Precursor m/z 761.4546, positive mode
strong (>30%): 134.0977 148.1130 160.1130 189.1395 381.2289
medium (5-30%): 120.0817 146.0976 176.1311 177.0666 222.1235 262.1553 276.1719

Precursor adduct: [2M+H]+
What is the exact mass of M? 380.2212
Determine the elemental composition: C22H28N4O2
Can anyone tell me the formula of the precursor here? C44H57N8O4+
Major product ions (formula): 381.2289 C22H29N4O2+, 189.1395 C12H17N2+, 160.1130 C11H14N+, 148.1130 C10H14N+, 134.0977 C9H12N+
Structure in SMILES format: CC1CN(C)c2ccccc2CN1CC(=O)Nc1cccc(C(=O)N(C)C)c1
MS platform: Bruker timsTOF Pro 2
Collision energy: 60 eV
CCS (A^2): 272.8
